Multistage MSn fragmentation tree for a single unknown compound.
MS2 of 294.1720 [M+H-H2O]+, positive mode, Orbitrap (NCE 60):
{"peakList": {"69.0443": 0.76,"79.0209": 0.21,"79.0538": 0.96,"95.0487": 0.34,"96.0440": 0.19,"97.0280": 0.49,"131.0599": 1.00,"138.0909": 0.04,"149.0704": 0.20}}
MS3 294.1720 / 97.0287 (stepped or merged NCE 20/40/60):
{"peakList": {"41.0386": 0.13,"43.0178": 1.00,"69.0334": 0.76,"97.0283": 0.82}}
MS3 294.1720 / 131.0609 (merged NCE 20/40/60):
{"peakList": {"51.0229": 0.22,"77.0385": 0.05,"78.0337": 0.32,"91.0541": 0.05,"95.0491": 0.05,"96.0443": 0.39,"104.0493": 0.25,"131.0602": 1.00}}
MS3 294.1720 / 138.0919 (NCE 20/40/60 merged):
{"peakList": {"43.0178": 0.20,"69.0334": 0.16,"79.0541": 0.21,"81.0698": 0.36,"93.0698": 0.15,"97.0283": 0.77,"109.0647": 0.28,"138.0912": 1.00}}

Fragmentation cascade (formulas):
C17H20N5+, minus C9H13N3 gives C8H7N2+
{"formula": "C17H21N5O", "smiles": "OC1CC(Cn2cccn2)CC1NCc1cc2ccccn2n1"}
